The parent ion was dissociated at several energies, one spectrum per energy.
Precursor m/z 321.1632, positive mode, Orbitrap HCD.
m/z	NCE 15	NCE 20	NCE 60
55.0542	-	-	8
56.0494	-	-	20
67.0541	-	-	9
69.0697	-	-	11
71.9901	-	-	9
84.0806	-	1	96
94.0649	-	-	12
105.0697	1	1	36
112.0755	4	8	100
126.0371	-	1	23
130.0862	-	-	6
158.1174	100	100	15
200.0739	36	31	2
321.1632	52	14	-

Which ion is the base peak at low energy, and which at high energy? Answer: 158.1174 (C8H16NO2+) and 112.0755 (C6H10NO+), respectively.
ADDUCT: [M+H]+
FRAGMENTS: 200.0739 C9H14NO2S+, 158.1174 C8H16NO2+, 126.0371 C6H8NS+, 112.0755 C6H10NO+, 105.0697 C8H9+, 94.0649 C6H8N+, 84.0806 C5H10N+, 69.0697 C5H9+
FORMULA: C17H24N2O2S
SMILES: CCOC(=O)C1CCN(C(=S)NCCc2ccccc2)CC1
